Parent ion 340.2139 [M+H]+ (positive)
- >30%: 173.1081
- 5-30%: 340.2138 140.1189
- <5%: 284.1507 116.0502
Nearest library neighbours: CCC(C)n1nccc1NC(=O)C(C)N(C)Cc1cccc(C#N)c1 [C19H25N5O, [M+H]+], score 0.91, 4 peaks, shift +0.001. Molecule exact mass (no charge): 339.2059. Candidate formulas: C19H25N5O (+2.1 ppm), C18H30ClN3O (-3.3 ppm), C16H29N5OS (-7.8 ppm), C13H30ClN5O3 (+8.6 ppm); 21 CHNOPSFCl formulas within 10 ppm. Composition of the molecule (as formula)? C19H25N5O. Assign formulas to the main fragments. 284.1507 C15H18N5O+, 173.1081 C11H13N2+, 140.1189 C7H14N3+. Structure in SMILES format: c1cc(C#N)ccc1CN(C)C(C)C(=O)Nc1ccnn1C(C)CC. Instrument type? Bruker timsTOF Pro 2. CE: 20 eV. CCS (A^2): 189.2.
